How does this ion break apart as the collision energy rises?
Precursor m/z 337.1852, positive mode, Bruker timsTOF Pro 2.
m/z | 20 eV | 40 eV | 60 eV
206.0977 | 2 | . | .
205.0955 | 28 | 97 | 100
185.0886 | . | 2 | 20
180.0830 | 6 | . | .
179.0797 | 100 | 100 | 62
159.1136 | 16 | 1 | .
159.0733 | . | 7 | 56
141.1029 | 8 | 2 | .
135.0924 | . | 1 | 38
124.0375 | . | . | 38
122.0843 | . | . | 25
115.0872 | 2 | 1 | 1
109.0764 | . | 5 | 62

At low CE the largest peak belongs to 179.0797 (C7H10F3N2+); by high CE, 205.0955 (C9H12F3N2+) is largest.
Adduct	[M+H]+
Fragments	205.0955 C9H12F3N2+; 185.0886 C9H11F2N2+; 179.0797 C7H10F3N2+; 159.1136 C7H15N2O2+; 159.0733 C7H9F2N2+; 122.0843 C7H10N2+; 109.0764 C6H9N2+
Formula	C14H23F3N4O2
Smiles	Cc1nn(CC(F)(F)F)c(C)c1C(C)NC(=O)NCC(C)(C)O
